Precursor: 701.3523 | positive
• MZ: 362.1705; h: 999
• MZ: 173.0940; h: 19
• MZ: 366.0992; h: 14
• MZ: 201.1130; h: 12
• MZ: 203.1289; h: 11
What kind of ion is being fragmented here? [2M+Na]+. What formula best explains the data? C17H21N7O. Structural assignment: CC(NC(=O)Cn1nnc2ccccc21)c1nnc2n1CCCCC2. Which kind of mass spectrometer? Bruker timsTOF Pro 2. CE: stepped 20/40/60 eV. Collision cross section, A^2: 256.1.
